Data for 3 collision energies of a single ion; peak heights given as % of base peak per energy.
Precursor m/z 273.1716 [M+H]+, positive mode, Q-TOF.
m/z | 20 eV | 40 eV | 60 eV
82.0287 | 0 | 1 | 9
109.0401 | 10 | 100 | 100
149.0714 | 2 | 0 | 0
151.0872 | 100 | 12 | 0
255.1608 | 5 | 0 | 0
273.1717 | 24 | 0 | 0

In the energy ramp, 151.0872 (C8H11N2O+) starts as the base peak and 109.0401 (C5H5N2O+) ends as it.
1. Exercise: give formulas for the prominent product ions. 151.0872 C8H11N2O+, 109.0401 C5H5N2O+
2. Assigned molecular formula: C15H20N4O
3. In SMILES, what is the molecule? Cc1cccnc1CNC(=O)c1cnn(C(C)C)c1C
